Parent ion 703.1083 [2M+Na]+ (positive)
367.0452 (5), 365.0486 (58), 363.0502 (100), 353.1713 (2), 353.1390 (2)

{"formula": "C13H14Cl2N6O", "precursor_ion": "C26H28Cl4N12NaO2+", "instrument": "Bruker timsTOF Pro 2", "collision_energy": "20 eV", "ccs": "263.9"}
